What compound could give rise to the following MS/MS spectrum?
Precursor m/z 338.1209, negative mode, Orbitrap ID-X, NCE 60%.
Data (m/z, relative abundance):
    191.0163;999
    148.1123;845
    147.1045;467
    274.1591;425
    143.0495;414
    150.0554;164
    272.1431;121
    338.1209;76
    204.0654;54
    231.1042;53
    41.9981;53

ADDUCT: [M-H]-
FORMULA: C20H21NO2S
NAME: N-(4-butylphenyl)-1-naphthalenesulfonamide
SMILES: CCCCc1ccc(NS(=O)(=O)c2cccc3ccccc23)cc1
